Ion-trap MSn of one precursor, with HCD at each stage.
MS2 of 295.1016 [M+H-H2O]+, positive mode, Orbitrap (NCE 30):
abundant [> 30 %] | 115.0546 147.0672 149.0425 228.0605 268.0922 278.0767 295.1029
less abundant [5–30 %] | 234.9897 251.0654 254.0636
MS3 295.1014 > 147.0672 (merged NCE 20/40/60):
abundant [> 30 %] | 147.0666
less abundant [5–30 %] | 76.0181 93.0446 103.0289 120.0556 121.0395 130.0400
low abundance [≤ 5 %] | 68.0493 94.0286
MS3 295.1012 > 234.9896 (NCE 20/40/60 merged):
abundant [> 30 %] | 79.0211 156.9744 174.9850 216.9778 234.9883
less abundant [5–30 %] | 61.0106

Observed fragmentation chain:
C16H15N4S+ -(C9H8S)-> C7H7N4+
{"formula": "C16H16N4OS", "smiles": "OC(CNc1ncnc2ncccc12)(c1cccs1)C1CC1"}
